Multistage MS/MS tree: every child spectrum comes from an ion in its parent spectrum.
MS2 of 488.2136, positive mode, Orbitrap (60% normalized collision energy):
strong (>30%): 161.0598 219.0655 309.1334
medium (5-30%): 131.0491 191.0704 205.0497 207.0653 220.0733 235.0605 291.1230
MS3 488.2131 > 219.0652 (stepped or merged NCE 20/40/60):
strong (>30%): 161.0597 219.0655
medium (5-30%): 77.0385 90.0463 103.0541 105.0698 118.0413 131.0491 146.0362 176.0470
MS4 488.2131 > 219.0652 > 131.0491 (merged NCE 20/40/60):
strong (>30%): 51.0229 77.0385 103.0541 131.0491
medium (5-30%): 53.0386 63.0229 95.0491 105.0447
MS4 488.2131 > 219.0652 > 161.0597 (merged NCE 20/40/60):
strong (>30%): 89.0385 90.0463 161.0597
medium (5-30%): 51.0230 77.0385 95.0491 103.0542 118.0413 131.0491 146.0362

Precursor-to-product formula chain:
C22H34NO11+ -(C10H23NO7)-> C12H11O4+ -(C3H4O3)-> C9H7O+
C22H34NO11+ -(C10H23NO7)-> C12H11O4+ -(C2H2O2)-> C10H9O2+
ADDUCT: [M+NH4]+
FORMULA: C22H30O11
CLASS: Lipids and lipid-like molecules > Fatty Acyls > Fatty acyl glycosides
SMILES: COc1cc2oc(=O)ccc2c(OC)c1CC(O)C(C)(C)OC1OC(CO)C(O)C(O)C1O
REPORTED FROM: Toddalia asiatica
